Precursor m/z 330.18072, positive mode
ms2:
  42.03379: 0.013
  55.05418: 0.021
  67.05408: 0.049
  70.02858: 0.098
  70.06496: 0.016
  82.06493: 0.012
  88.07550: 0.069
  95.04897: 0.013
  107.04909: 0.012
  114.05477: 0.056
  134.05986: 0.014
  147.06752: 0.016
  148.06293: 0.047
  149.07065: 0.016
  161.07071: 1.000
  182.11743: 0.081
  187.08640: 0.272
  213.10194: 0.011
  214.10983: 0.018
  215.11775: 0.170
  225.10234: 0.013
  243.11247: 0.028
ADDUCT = [M+H]+
FORMULA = C18H23N3O3
FRAGMENTS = 215.11775 C13H15N2O+; 187.08640 C11H11N2O+; 182.11743 C10H16NO2+; 161.07071 C9H9N2O+; 70.02858 C3H4NO+
SMILES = Cc1ccc2oc(N3CCC(C(=O)N4CCOCC4)CC3)nc2c1
INSTRUMENT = Orbitrap ID-X
COLLISION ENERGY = 60% (normalized)
